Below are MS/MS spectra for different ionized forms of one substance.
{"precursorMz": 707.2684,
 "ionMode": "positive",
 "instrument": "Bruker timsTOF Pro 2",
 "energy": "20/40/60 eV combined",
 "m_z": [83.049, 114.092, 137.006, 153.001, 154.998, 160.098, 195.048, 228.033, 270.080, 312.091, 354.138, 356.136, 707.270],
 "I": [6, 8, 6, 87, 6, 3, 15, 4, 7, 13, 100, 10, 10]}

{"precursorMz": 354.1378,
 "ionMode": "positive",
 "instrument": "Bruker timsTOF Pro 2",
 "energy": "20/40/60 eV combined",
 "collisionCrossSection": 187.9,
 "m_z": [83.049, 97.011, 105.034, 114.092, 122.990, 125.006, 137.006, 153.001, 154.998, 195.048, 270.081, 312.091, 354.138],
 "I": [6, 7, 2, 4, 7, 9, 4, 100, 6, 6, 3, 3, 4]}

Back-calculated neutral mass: 353.1306 from 707.2684 as [2M+H]+; 353.1305 from 354.1378 as [M+H]+.
FORMULA	C17H23NO5S
FRAGMENTS	from the [2M+H]+ precursor, 354.138 C17H24NO5S+, 312.091 C14H18NO5S+, 195.048 C10H11O2S+, 153.001 C7H5O2S+, 114.092 C6H12NO+
SMILES	CC(C)S(=O)c1ccc(C(=O)N(CC(=O)O)C2CCOCC2)cc1
